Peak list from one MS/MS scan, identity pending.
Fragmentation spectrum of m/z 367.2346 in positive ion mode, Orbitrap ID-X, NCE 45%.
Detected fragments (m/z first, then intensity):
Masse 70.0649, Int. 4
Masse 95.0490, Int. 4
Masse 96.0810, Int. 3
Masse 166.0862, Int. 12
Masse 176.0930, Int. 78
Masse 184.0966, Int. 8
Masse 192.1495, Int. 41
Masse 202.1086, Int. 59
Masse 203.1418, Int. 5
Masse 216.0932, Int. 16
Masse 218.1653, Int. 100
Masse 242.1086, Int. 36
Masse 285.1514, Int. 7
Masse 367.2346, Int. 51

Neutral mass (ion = [M+H]+): 367.2346 - 1.0073 = 366.2273 Da.
Note: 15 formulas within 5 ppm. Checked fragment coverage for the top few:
C11H30N10O2S -0.2 ppm, 19%
C18H30N4O4 +1.7 ppm, 47%
C19H26N8 -2.0 ppm, 82%
C12H31N8O3P +4.5 ppm, 33%
Flag: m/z 176.0930 has no C18H30N4O4-derived formula; C19H26N8 gives C8H10N5+.
C19H26N8 (-2.0 ppm, RDBE 11) gives the best fit to the product ions.
What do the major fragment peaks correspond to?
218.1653 C13H20N3+, loss of C6H7N5
203.1418 C12H17N3+, loss of C7H10N5
202.1086 C10H12N5+, loss of C9H15N3
192.1495 C11H18N3+, loss of C8H9N5
176.0930 C8H10N5+, loss of C11H17N3
Fragment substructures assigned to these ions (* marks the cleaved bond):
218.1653 *CCN(CC*)c1cc(C(C)(C)C)nc(C)n1
202.1086 *CCN(CC*)c1ncnc2ncn(C)c12
Name: 6-[4-(6-tert-butyl-2-methylpyrimidin-4-yl)piperazin-1-yl]-7-methyl-7H-purine; Formula: C19H26N8; SMILES: Cc1nc(N2CCN(c3ncnc4ncn(C)c34)CC2)cc(C(C)(C)C)n1
